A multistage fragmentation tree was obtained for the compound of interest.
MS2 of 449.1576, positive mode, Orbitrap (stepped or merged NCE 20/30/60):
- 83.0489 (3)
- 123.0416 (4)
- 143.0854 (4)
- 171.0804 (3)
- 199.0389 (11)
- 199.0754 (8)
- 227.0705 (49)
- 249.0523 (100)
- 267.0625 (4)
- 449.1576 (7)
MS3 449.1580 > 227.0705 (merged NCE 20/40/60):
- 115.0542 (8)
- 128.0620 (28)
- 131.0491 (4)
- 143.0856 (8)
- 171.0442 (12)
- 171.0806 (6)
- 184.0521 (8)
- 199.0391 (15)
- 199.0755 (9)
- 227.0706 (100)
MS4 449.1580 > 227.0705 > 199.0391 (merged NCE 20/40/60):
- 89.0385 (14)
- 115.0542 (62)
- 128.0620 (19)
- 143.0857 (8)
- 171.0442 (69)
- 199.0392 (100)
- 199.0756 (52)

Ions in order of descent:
C24H26NaO7+ -(C10H15NaO4)-> C14H11O3+ -(C2H4)-> C12H7O3+
Adduct: [M+Na]+
Formula: C24H26O7
Name: 3'-Angeloyloxy-4'-senecioyloxy-2',3'-dihydrooroselol
Smiles: c1cc2ccc(=O)oc2c2c1OC(C(C)(C)OC(=O)C=C(C)C)C2OC(=O)C(C)=CC
